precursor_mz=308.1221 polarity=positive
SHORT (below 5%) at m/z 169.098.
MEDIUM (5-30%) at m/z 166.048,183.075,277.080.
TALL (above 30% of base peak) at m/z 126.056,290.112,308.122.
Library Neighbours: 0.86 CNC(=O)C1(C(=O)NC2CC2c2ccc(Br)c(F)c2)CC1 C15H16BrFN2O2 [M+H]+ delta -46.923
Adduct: [M+H]+
Neutral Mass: 307.1144
Candidate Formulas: C12H16F3N3O3 (+1.5 ppm), C8H15F2N9S (+2.9 ppm), C7H17ClF3N7O (+4.2 ppm), C12H22ClN3O2S (+8.8 ppm); 37 CHNOPSFCl formulas within 10 ppm
Formula: C12H16F3N3O3
Neutral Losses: H2O (water) to 290.112; CH5N (methylamine) to 277.080
Groups: amide, lactam, trifluoromethyl
Smiles: CNC(=O)C1(C(=O)NC2CCN(CC(F)(F)F)C2=O)CC1
Instrument: Bruker timsTOF Pro 2
Collision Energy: 20 eV
Ccs: 165.2
